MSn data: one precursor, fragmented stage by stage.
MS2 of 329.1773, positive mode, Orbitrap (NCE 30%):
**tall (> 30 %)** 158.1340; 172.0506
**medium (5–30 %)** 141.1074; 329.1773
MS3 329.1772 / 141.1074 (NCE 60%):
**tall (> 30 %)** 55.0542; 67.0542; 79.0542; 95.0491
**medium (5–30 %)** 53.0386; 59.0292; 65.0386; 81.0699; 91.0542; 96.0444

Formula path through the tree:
C18H22FN4O+, minus C9H8N4O gives C9H14F+
Adduct: [M+H]+
Formula: C18H21FN4O
Name: N-(cinnolin-3-yl)-3-(2-fluoroethyl)-8-azabicyclo[3.2.1]octane-8-carboxamide
Smiles: O=C(Nc1cc2ccccc2nn1)N1C2CCC1CC(CCF)C2
